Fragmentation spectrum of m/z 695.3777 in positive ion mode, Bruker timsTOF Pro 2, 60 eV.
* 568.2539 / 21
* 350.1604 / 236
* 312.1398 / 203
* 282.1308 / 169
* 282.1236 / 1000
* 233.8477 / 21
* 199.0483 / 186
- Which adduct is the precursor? [2M+H]+
- Formula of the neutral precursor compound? C18H25N3O4
- Inferred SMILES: COc1ccc(C2(CNC(=O)N3CCNC(=O)C3)CCOCC2)cc1
